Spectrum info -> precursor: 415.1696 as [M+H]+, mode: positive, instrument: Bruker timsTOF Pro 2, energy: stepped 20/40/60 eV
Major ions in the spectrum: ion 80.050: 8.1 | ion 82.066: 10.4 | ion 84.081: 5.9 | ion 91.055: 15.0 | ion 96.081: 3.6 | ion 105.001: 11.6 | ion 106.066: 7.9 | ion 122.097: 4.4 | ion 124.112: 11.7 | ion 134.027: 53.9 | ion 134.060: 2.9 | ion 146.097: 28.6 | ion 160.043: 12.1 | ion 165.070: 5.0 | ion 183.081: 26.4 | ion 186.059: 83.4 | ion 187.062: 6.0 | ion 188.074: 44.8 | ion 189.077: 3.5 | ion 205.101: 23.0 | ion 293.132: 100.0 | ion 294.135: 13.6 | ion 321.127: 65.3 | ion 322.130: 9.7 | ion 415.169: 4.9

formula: C22H26N2O4S
smiles: C1CN(S(=O)(=O)C2CC2)CCC1NC(=O)C(Oc1ccccc1)c1ccccc1
